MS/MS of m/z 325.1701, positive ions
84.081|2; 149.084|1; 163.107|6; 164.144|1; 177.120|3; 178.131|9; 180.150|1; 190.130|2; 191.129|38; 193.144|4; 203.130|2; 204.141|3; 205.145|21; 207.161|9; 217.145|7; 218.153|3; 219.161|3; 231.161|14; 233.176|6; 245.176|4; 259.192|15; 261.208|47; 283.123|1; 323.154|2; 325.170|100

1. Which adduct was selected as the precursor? [M+H]+
2. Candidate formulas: C15H24N4O2S (+2.5 ppm), C14H26ClFN2O3 (+3.8 ppm), C22H25Cl (-5.1 ppm), C17H22F2N2O2 (-6.5 ppm); 32 CHNOPSFCl formulas within 10 ppm
3. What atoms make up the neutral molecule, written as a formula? C15H24N4O2S
4. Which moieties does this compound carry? sulfone, piperidine, pyrimidine
5. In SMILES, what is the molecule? CC1CCN(c2cc(N3CCCCC3)ncn2)CCS1(=O)=O
6. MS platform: Bruker timsTOF Pro 2
7. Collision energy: 40 eV
8. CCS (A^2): 177.8
